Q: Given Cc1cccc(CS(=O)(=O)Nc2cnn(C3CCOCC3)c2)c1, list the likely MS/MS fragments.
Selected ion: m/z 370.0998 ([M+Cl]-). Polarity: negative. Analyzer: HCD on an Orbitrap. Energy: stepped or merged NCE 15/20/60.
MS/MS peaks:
Peak: 61.970 / 0.09
Peak: 63.962 / 0.75
Peak: 79.957 / 0.05
Peak: 229.054 / 0.04
Peak: 334.076 / 0.03
Peak: 334.123 / 1.00
